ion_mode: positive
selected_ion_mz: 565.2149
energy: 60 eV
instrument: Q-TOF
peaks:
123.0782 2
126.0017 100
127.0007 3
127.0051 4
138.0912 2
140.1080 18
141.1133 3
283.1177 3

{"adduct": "[2M+H]+", "formula": "C13H18N2O3S", "precursor_ion": "C26H37N4O6S2+", "groups": "carboxylic acid; amide; piperidine", "smiles": "C(CC1CCCCN1C(=O)c1csnc1C)C(=O)O"}
